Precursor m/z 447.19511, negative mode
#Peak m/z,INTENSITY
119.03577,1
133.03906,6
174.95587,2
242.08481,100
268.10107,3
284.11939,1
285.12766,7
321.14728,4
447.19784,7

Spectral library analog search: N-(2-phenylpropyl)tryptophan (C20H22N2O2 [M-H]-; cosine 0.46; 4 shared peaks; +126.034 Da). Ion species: [M-H]-. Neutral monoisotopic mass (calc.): 448.2023. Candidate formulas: C24H25FN6O2 (+0.2 ppm), C22H35F2O3PS (+2.5 ppm), C29H30F2S (-2.8 ppm), C23H29FN2O6 (+3.2 ppm), C32H26F2 (+4.8 ppm); 90 CHNOPSFCl formulas within 5 ppm. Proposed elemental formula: C24H25FN6O2. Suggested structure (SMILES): CC(C)Oc1ccc(C(=O)NCCn2ncc3c(NCc4ccc(F)cc4)ncnc32)cc1. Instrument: Orbitrap ID-X. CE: NCE 45.
